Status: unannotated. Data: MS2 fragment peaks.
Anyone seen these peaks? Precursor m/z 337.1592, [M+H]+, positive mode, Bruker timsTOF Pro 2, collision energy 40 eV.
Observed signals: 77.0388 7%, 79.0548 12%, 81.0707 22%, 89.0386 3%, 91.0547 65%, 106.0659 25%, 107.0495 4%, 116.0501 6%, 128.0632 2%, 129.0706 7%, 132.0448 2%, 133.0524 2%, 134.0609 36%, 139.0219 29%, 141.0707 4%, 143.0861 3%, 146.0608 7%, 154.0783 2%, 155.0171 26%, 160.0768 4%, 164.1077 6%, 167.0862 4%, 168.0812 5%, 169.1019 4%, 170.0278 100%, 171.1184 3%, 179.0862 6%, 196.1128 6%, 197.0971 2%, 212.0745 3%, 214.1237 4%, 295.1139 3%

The [M+H]+ assignment implies a neutral mass of 337.1592 - 1.0073 = 336.1519 Da.
10 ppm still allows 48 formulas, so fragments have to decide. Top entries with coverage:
C15H18F2N6O +2.7 ppm, 93%
C17H24N2O3S +3.5 ppm, 96%
C18H17FN6 +6.1 ppm, 74%
C11H25N6O2PS +6.5 ppm, 91%
C10H21FN8O2S +8.0 ppm, 93%
The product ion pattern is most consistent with C17H24N2O3S (mass error +3.5 ppm, RDBE 7).
Fragment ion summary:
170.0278 C7H8NO2S+, loss of C10H17NO
155.0171 C7H7O2S+, loss of C10H18N2O
139.0219 C7H7OS+, loss of C10H18N2O2
134.0609 C8H8NO+, loss of C9H17NO2S
91.0547 C7H7+, loss of C10H18N2O3S; benzyl/tropylium
Which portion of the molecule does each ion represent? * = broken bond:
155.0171 *Cc1cccc(S(*)(=O)=O)c1
134.0609 *C(=O)NCc1cccc(*)c1
91.0547 *Cc1cccc(*)c1
Formula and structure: C17H24N2O3S; CC(C)NS(=O)(=O)c1cccc(CNC(=O)C2CC=CCC2)c1
